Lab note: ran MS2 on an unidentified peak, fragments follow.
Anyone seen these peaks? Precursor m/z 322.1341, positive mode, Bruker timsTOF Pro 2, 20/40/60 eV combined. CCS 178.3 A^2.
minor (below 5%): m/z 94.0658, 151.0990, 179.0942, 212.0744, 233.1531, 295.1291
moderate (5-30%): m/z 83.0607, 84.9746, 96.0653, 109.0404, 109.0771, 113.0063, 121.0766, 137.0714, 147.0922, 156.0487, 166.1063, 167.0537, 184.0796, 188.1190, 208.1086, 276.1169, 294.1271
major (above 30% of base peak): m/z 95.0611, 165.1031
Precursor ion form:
[M+H]+
What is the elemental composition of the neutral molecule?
C14H19N5O2S
Which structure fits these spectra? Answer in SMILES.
CCc1nnsc1C(=O)NC1CCCOC1c1cnn(C)c1
Compound:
4-ethyl-N-[(2R,3S)-2-(1-methyl-1H-pyrazol-4-yl)oxan-3-yl]-1,2,3-thiadiazole-5-carboxamide
